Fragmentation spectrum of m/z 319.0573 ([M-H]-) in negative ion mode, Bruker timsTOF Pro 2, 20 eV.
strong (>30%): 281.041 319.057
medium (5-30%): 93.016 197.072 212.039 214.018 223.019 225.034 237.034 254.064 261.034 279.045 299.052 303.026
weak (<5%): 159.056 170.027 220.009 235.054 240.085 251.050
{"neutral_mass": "320.0642", "formula": "C12H14F2N2O4S", "neutral_losses": "FH (hydrogen fluoride) to 299.052", "groups": "amide; alcohol; sulfonamide; benzene ring", "name": "3-[3-(difluoromethyl)-3-hydroxyazetidine-1-carbonyl]-2-methylbenzene-1-sulfonamide", "smiles": "Cc1c(C(=O)N2CC(O)(C(F)F)C2)cccc1S(N)(=O)=O"}
